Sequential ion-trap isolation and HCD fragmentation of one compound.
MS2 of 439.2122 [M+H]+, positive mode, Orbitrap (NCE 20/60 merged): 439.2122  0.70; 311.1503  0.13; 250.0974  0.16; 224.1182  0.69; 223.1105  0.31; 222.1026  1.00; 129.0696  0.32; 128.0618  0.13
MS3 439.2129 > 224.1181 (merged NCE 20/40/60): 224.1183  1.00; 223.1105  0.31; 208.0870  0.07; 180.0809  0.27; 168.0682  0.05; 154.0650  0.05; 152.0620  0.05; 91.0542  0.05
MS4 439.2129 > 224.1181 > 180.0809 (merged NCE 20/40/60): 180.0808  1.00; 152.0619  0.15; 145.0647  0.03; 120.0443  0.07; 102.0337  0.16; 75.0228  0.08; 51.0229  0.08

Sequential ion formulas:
C27H27N4O2+ -(C13H13NO2)-> C14H14N3+ -(CH4N2)-> C13H10N+
Formula	C27H26N4O2
Smiles	Cc1nn(C)c2nc(-c3ccccc3)cc(C(=O)N3CCOC4(CCc5ccccc54)C3)c12
